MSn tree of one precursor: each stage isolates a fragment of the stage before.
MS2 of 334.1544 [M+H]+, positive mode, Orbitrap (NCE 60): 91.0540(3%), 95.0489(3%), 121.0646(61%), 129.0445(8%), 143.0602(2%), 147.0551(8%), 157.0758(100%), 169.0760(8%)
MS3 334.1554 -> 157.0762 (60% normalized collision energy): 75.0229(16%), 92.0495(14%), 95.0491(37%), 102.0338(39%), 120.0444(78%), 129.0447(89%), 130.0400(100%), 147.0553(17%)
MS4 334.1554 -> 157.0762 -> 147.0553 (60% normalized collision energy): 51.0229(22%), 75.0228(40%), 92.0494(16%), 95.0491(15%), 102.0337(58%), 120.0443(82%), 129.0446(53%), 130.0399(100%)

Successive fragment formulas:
C20H20N3O2+ -(C10H11NO2)-> C10H9N2+
Give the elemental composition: C20H19N3O2
Top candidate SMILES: COc1ccc(CC(=O)N2CC(c3cnc4ccccc4n3)C2)cc1
